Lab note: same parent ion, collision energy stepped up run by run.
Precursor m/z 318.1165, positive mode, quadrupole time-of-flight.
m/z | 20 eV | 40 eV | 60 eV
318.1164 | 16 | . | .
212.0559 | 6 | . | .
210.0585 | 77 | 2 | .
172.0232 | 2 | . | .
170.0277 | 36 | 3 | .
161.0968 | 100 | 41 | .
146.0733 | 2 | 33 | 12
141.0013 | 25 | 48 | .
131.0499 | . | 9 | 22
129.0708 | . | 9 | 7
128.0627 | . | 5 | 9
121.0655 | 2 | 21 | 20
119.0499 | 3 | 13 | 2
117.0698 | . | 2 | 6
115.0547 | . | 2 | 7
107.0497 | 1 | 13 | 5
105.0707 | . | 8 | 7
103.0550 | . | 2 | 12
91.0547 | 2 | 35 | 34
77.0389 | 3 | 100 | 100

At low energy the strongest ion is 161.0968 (C11H13O+), but at high energy 77.0389 (C6H5+) outgrows it.
Question: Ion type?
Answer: [M+H]+
Question: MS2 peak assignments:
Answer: 210.0585 C10H12NO2S+; 170.0277 C7H8NO2S+; 161.0968 C11H13O+; 146.0733 C10H10O+; 141.0013 C6H5O2S+; 131.0499 C9H7O+; 121.0655 C8H9O+; 119.0499 C8H7O+
Question: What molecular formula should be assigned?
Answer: C17H19NO3S
Question: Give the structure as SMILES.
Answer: COc1ccccc1C1CCN(S(=O)(=O)c2ccccc2)C1
